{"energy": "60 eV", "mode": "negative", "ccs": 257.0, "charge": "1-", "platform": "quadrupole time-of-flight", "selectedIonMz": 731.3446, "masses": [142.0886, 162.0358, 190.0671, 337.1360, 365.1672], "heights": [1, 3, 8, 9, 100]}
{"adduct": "[2M-H]-", "neutral_mass": "366.1755", "formula": "C19H24F2N2O3", "precursor_ion": "C38H47F4N4O6-", "fragments": "190.0671 C11H9FNO-, 162.0358 C9H5FNO-", "smiles": "CN(CC(=O)O)C1CCN(C(=O)C2(c3ccc(F)cc3F)CCC2)CC1"}
